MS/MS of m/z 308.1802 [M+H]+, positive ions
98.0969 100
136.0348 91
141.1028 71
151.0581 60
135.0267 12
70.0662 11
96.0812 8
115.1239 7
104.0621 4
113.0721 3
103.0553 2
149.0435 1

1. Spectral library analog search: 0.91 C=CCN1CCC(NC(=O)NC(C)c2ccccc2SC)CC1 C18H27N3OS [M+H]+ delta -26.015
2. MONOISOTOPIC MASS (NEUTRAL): 307.1718
3. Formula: C16H25N3OS
4. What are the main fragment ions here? 141.1028 C7H13N2O+, 136.0348 C8H8S+, 98.0969 C6H12N+
5. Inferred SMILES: CSc1ccccc1C(C)NC(=O)NC1CCN(C)CC1
6. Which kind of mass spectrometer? Bruker timsTOF Pro 2
7. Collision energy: 40 eV
8. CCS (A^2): 173.0
